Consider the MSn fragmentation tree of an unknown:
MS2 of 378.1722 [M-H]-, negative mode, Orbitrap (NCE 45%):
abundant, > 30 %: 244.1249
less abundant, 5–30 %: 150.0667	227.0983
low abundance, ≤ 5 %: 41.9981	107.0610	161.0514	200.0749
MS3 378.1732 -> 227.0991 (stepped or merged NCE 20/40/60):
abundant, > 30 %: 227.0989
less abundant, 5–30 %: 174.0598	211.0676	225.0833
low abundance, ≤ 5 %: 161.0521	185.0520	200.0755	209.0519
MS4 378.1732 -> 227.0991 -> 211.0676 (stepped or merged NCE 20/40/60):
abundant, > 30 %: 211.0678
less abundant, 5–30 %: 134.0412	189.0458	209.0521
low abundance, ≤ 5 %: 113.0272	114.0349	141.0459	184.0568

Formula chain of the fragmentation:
C21H21FN5O- -(C7H9N3O)-> C14H12FN2- -(CH4)-> C13H8FN2-
Anyone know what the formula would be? C21H22FN5O
Proposed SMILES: O=C(CCc1cncnc1)N1CCCCC1c1ncc(-c2cccc(F)c2)[nH]1
